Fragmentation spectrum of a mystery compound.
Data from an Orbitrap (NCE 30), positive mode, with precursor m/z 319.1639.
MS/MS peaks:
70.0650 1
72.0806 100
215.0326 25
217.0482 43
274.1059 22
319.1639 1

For [M+H]+ the neutral molecule weighs 319.1639 - 1.0073 = 318.1566.
18 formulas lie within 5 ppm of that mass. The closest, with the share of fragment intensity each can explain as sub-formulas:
C18H23FN2S +0.1 ppm, 100%
C12H22F4N2O3 -0.1 ppm, 87%
C10H19FN8O3 +0.7 ppm, 87%
C11H23N6O3P -0.9 ppm, 100%
C8H21F3N8S +1.3 ppm, 100%
No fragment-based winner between C18H23FN2S and C11H23N6O3P; C18H23FN2S is assigned (+0.1 ppm, RDBE 8).
Peak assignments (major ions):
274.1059 C16H17FNS+, loss of dimethylamine or ethylamine (C2H7N)
217.0482 C13H10FS+, loss of C5H14N2
215.0326 C13H8FS+, loss of C5H16N2
72.0806 C4H10N+, loss of C14H14FNS
Fragments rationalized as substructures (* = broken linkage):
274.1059 *CCN(C)Cc1ccccc1Sc1ccccc1F
217.0482 *Cc1ccccc1Sc1ccccc1F
215.0326 *Cc1ccccc1Sc1ccccc1F
72.0806 *CCN(C)C
Annotation: CN(C)CCN(C)Cc1ccccc1Sc1ccccc1F, C18H23FN2S
